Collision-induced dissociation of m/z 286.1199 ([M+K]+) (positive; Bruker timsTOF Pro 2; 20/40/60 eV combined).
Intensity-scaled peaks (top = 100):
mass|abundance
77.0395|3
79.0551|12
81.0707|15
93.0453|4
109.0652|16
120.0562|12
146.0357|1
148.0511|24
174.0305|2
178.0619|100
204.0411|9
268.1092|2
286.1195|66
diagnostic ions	77.0395 = phenyl
formula	C15H21NO2
groups	carboxylic acid, tertiary amine, benzene ring, piperidine
smiles	C1(C)(c2ccccc2)CCCN(CCC(=O)O)C1
